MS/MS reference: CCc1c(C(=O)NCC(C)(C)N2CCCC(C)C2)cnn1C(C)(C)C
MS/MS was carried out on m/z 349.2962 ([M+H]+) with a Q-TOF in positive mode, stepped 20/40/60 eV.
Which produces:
abundant [>30%]:
123.0562 [C6H7N2O+] / 194.1297 [C10H16N3O+] / 349.2973 [C20H37N4O+]
less abundant [5-30%]:
100.1128 [C6H14N+] / 250.1919 [C14H24N3O+]
low abundance [<5%]:
95.0610 [C5H7N2+]
